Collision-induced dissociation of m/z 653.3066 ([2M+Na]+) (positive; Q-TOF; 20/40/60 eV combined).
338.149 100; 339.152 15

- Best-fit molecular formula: C17H21N3O3
